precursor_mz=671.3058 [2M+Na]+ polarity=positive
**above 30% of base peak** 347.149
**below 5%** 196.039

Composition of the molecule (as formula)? C18H20N4O2
Identify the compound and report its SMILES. Cn1cc(C2CCCN2C(=O)CN2Cc3ccccc3C2=O)cn1
Which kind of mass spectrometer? Bruker timsTOF Pro 2
CE: 60 eV
Collision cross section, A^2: 249.2
